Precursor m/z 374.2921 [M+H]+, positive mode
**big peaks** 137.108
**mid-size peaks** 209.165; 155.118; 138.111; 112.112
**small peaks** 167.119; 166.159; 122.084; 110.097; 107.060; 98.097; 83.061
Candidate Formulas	C18H36FN5O2 (-1.3 ppm), C21H35N5O (+1.8 ppm), C16H35F4N5 (+5.3 ppm), C20H39NO5 (+5.4 ppm), C21H40FNOS (+9.0 ppm); 9 CHNOPSFCl formulas within 10 ppm
Formula	C21H35N5O
Fragments	209.165 C12H21N2O+; 155.118 C8H15N2O+; 137.108 C8H13N2+; 122.084 C7H10N2+; 112.112 C7H14N+; 98.097 C6H12N+
Smiles	CC(NC(=O)N1CC(C)(C)C1c1nccn1C)C1CCCN(C2CCC2)C1
Instrument	Bruker timsTOF Pro 2
Collision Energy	60 eV
Ccs	188.9
